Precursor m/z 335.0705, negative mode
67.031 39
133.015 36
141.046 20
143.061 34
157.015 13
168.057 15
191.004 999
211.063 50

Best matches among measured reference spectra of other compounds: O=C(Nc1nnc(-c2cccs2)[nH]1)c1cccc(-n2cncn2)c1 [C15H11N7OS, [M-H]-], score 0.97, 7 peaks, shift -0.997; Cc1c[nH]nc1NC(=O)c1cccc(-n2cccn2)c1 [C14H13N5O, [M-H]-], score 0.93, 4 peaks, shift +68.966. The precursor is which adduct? [M-H]-. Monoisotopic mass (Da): 336.0793. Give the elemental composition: C16H12N6OS. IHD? 14. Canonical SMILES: O=C(Nc1nnc(-c2cccs2)[nH]1)c1cccc(-n2ccnc2)c1. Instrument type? Bruker timsTOF Pro 2. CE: 60 eV. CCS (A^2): 183.2.
